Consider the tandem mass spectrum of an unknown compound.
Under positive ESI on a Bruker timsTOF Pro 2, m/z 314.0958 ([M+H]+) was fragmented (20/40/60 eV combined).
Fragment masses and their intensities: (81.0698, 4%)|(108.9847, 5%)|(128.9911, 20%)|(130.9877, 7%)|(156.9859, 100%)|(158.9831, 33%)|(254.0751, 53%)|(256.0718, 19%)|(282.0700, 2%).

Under [M+H]+, neutral M equals 314.0958 - 1.0073 = 313.0885 Da.
Formula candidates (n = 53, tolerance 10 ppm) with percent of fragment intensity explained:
C15H17ClFNO3 +1.4 ppm, 100%
C11H18F2NO5P -1.7 ppm, 92%
C14H17FNO4P +1.9 ppm, 100%
C8H14ClF2N7O2 +6.3 ppm, 100%
Fragment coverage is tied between C15H17ClFNO3 and C14H17FNO4P; the assignment is C15H17ClFNO3 (+1.4 ppm, RDBE 7).
Can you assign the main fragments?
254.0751 C13H14ClFNO+, loss of C2H4O2
156.9859 C7H3ClFO+, loss of C8H15NO2
128.9911 C6H3ClF+, loss of C9H15NO3
81.0698 C6H9+, loss of C9H9ClFNO3
Fragments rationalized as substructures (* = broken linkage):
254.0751 *C1(NC(=O)c2c(F)cccc2Cl)CCCCC1
156.9859 *C(=O)c1c(F)cccc1Cl
128.9911 *c1c(F)cccc1Cl
81.0698 *C1(*)CCCCC1
The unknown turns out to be methyl 1-(2-chloro-6-fluorobenzamido)cyclohexane-1-carboxylate; its formula is C15H17ClFNO3 and its SMILES is COC(=O)C1(NC(=O)c2c(F)cccc2Cl)CCCCC1.
